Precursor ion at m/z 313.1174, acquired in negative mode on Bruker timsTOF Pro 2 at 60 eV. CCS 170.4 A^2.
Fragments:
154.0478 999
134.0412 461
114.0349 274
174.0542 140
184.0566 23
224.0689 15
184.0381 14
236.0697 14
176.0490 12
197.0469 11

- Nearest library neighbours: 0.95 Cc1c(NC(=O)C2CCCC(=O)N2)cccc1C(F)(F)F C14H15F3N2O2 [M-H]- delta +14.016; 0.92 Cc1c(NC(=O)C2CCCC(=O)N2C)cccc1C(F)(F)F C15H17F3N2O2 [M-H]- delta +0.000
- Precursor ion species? [M-H]-
- What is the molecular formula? C15H17F3N2O2
- In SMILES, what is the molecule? O=C(Nc1cccc(C(F)(F)F)c1C)C1CCCCC(=O)N1
